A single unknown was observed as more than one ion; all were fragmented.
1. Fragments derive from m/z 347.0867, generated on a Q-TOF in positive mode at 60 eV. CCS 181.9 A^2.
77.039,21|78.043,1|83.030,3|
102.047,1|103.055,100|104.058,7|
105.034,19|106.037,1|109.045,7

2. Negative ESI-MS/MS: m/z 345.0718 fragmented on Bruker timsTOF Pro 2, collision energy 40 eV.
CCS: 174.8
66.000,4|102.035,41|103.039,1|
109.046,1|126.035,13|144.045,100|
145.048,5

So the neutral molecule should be 346.0794 from 347.0867 as [M+H]+; 346.0791 from 345.0718 as [M-H]-.
- Elemental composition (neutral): C17H15FN2O3S
- Determine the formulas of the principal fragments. from the [M+H]+ precursor, 109.045 C7H6F+, 77.039 C6H5+
- SMILES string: c1cccc(-c2cnc(CNS(=O)(=O)c3cc(F)ccc3C)o2)c1
